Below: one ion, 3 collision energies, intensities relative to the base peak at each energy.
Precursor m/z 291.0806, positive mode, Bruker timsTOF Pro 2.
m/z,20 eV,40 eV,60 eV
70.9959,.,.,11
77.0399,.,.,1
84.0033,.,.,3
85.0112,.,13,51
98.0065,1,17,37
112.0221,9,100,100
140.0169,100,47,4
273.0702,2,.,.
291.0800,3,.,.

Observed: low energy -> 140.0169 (C6H6NOS+) base peak; high energy -> 112.0221 (C5H6NS+) base peak.
Give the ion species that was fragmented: [M+H]+
Which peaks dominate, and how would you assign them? 140.0169 C6H6NOS+, 112.0221 C5H6NS+, 98.0065 C4H4NS+
Q: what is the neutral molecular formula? C14H14N2O3S
Please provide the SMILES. Cc1cc(NC(=O)CCc2cscn2)ccc1C(=O)O
